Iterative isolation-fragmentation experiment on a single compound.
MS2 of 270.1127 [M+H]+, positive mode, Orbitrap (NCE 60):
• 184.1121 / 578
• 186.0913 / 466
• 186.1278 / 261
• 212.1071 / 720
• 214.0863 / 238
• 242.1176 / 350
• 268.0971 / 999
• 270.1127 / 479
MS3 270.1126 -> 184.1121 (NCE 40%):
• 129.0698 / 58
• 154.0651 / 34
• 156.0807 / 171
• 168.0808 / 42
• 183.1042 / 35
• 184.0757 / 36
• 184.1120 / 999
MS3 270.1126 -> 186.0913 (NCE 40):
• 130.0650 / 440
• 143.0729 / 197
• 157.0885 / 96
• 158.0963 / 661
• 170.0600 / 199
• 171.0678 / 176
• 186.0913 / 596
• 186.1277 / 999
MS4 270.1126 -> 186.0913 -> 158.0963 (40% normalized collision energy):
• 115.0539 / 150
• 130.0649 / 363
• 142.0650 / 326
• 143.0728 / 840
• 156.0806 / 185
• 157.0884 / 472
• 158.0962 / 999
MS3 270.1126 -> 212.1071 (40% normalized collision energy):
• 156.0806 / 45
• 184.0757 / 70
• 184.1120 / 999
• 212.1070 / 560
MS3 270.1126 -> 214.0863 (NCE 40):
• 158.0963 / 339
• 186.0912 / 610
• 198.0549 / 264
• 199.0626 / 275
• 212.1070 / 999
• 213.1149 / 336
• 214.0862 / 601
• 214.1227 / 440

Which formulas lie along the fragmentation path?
C16H16NO3+ -(C3H2O3)-> C13H14N+
C16H16NO3+ -(C4H4O2)-> C12H12NO+ -(CO)-> C11H12N+
C16H16NO3+ -(C2H2O2)-> C14H14NO+
C16H16NO3+ -(C3H4O)-> C13H12NO2+
What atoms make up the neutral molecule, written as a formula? C16H15NO3. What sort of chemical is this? Coumarins and derivatives. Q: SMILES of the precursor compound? N12CCCc3cc4cc(C=O)c(=O)oc4c(c31)CCC2.
